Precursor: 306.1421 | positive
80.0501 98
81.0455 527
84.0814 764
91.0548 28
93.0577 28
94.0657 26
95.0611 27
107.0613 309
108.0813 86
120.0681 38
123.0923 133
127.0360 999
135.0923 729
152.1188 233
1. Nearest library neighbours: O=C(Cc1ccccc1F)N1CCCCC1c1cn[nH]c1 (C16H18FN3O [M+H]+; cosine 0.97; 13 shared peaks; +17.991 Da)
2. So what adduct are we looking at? [M+H]+
3. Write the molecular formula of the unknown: C16H17F2N3O
4. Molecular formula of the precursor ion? C16H18F2N3O+
5. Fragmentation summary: 152.1188 C8H14N3+; 127.0360 C7H5F2+; 120.0681 C7H8N2+; 108.0813 C7H10N+; 84.0814 C5H10N+
6. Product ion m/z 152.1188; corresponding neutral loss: C8H4F2O
7. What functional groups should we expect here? amide; benzene ring; piperidine; pyrazole; aryl fluoride
8. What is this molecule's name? 2-(3,4-difluorophenyl)-1-[2-(1H-pyrazol-4-yl)piperidin-1-yl]ethan-1-one
9. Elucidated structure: C1CCCC(c2cn[nH]c2)N1C(=O)Cc1ccc(F)c(F)c1
10. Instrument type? Bruker timsTOF Pro 2
11. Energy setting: 40 eV
12. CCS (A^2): 171.6
